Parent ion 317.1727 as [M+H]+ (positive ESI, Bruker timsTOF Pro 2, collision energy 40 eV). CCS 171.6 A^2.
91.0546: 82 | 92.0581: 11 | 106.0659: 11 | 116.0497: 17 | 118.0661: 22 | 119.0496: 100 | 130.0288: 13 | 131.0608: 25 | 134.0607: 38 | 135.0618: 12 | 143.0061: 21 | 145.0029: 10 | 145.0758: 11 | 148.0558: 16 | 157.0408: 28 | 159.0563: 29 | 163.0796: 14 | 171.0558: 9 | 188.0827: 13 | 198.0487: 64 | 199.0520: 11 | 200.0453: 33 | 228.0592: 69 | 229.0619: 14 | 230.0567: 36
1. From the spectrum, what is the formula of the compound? C15H20N6O2
2. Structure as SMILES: c1(CNC(=O)Cn2cnnn2)cccc(C(=O)NC(C)CC)c1
